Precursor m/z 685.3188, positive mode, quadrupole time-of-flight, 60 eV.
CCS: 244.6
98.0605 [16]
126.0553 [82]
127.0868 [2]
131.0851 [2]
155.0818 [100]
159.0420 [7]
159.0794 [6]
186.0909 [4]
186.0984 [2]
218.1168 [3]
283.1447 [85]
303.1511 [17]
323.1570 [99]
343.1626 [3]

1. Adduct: [2M+H]+
2. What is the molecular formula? C17H21F3N2O2
3. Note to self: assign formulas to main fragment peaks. 323.1570 C17H21F2N2O2+; 155.0818 C7H11N2O2+; 126.0553 C6H8NO2+
4. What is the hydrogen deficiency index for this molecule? 7
5. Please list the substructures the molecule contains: amide; lactam; benzene ring; trifluoromethyl
6. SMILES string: CC(C)(CNC(=O)C1CCNC(=O)C1)c1ccc(C(F)(F)F)cc1
